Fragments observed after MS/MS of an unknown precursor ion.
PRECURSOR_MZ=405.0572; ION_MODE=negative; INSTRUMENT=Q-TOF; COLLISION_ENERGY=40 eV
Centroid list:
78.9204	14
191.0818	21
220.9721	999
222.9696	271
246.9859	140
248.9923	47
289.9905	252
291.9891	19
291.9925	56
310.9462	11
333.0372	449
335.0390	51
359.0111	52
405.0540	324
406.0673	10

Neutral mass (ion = [M-H]-): 405.0572 + 1.0073 = 406.0645 Da.
The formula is C17H19BrN4O3 (+1.0 ppm, RDBE 10).
With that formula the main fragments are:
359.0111 C15H12BrN4O2-, loss of ethanol (C2H6O)
333.0372 C14H14BrN4O-, loss of C3H4O2
289.9905 C12H9BrN3O-, loss of C5H9NO2
220.9721 C9H6BrN2-, loss of C8H12N2O3
The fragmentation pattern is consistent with CCOC(=O)N1CCN(C(=O)c2cc(-c3ccc(Br)cc3)n[nH]2)CC1, formula C17H19BrN4O3.
